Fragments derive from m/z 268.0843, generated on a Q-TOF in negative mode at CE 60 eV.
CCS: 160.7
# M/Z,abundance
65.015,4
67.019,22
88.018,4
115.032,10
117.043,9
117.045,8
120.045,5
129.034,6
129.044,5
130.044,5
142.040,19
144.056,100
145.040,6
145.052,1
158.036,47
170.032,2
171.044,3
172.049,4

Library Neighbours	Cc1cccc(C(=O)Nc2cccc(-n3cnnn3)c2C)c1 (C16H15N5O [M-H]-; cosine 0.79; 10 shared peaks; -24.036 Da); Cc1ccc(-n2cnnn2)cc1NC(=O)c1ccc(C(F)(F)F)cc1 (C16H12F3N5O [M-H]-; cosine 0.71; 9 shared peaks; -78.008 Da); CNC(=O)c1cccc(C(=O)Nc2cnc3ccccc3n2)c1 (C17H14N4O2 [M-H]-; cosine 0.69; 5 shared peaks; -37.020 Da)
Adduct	[M-H]-
Neutral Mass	269.0913
Formula	C13H11N5O2
Groups	amide, benzene ring, furan
Smiles	Cc1c(NC(=O)c2ccco2)cccc1-n1cnnn1
